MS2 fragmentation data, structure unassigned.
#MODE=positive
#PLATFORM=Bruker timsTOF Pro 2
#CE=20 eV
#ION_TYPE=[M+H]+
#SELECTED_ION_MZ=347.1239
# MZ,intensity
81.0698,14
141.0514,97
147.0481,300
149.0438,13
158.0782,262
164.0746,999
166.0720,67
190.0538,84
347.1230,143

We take [M+H]+, so the intact neutral weighs 347.1239 - 1.0073 = 346.1166 Da.
Neutral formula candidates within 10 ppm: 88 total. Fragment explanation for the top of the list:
C13H14F4N6O +0.3 ppm, 100%
C15H20F2N2O3S +1.0 ppm, 100%
C16H13F3N6 +3.6 ppm, 100%
Coverage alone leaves C15H20F2N2O3S and C16H13F3N6 tied. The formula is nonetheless C15H20F2N2O3S (+1.0 ppm, RDBE 6).
Fragment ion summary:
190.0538 C7H12NO3S+, loss of C8H9F2N
164.0746 C6H14NO2S+, loss of C9H7F2NO
158.0782 C8H10F2N+, loss of C7H11NO3S
147.0481 C6H11O2S+, loss of C9H10F2N2O
141.0514 C8H7F2+, loss of C7H14N2O3S
Correct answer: S1(=O)(=O)CCC(CNC(=O)NCCc2ccc(F)c(F)c2)CC1 with formula C15H20F2N2O3S
